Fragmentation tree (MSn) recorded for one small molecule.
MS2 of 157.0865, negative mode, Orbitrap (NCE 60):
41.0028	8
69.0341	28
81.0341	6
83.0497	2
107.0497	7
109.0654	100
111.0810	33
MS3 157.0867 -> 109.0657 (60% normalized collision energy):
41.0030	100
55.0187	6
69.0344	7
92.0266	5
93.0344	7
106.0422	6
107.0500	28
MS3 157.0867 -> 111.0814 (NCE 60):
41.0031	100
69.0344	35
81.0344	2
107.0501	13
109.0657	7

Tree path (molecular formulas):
C8H13O3- -(CH4O2)-> C7H9O-
C8H13O3- -(CH2O2)-> C7H11O-
{"adduct": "[M-H]-", "formula": "C8H14O3", "smiles": "CC1CCC(O)(C(=O)O)CC1"}
